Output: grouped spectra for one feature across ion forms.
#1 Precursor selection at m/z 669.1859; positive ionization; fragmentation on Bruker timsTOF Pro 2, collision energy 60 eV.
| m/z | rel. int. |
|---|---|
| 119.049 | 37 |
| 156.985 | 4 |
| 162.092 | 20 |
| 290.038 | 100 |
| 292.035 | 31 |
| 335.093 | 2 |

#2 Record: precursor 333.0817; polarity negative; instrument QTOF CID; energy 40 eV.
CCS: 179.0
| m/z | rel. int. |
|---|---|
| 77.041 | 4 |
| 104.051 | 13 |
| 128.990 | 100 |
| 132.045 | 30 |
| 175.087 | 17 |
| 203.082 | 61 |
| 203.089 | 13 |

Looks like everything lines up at 334.0893 from 669.1859 as [2M+H]+, 334.0890 from 333.0817 as [M-H]- neutral.
Candidate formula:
C17H16ClFN2O2
Key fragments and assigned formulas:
from the [2M+H]+ precursor, 290.038 C15H10ClFNO2+; 162.092 C10H12NO+; 156.985 C7H3ClFO+; 119.049 C8H7O+
Give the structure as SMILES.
CCNC(=O)c1cccc(CNC(=O)c2cc(Cl)ccc2F)c1
